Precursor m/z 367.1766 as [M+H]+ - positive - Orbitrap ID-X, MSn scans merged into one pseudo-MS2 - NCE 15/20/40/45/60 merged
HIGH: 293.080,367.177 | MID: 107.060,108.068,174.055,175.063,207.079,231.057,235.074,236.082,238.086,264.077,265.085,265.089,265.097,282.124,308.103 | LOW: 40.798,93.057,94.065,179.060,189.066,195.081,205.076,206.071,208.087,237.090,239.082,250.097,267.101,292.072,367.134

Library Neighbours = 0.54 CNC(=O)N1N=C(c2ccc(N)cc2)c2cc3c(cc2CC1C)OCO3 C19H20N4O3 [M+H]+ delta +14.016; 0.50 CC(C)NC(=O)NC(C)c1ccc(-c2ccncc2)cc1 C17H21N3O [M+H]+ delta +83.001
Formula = C20H22N4O3
Fragments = 308.103 C17H14N3O3+; 265.097 C16H13N2O2+; 264.077 C15H10N3O2+; 236.082 C14H10N3O+; 107.060 C6H7N2+
Class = Benzodiazines
Smiles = CCCNC(=O)N1N=C(c2ccc(N)cc2)c2cc3c(cc2C1C)OCO3
